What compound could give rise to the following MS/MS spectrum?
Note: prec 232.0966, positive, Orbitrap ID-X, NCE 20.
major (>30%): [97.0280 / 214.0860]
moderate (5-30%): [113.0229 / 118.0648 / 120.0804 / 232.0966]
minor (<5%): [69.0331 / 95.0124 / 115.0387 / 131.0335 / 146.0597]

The [M+H]+ assignment implies a neutral mass of 232.0966 - 1.0073 = 231.0893 Da.
8 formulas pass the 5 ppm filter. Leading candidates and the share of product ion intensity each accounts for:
C13H13NO3 -1.0 ppm, 98%
C5H15ClFN5O2 -2.2 ppm, 56%
C7H14N5O2P +3.5 ppm, 33%
C6H13N7OS -3.9 ppm, 54%
Since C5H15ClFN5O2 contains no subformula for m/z 115.0387, and C13H13NO3 yields C5H7O3+, the latter is preferred.
Most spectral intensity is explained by C13H13NO3; it sits at -1.0 ppm with RDBE 8.
Candidate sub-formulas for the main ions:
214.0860 C13H12NO2+, loss of water (H2O)
120.0804 C8H10N+, loss of C5H4O3
118.0648 C8H8N+, loss of C5H6O3
113.0229 C5H5O3+, loss of C8H9N
97.0280 C5H5O2+, loss of C8H9NO
Substructures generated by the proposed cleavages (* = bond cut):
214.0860 *C(=O)C1(C(=O)N2Cc3ccccc3C2)CC1
120.0804 *N1Cc2ccccc2C1
118.0648 *N1Cc2ccccc2C1
113.0229 *C(=O)C1(C(=O)O)CC1
Top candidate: 1-(isoindoline-2-carbonyl)cyclopropanecarboxylic acid, C13H13NO3, SMILES O=C(O)C1(C(=O)N2Cc3ccccc3C2)CC1
